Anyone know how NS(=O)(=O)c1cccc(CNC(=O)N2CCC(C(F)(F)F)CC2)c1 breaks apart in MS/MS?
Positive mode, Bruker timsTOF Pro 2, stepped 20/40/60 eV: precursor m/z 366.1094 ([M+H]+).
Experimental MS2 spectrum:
peak_list <- data.frame(mz = c(97.045, 117.051, 118.047, 134.061, 152.069, 154.084, 180.064, 366.110),
  h = c(231, 190, 179, 179, 194, 999, 528, 507),
  assignment = c("C6H6F+", "C6H7F2+", "C5H6F2N+", NA, "C6H9F3N+", "C6H11F3N+", "C7H9F3NO+", "C14H19F3N3O3S+"))
CCS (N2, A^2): 181.3
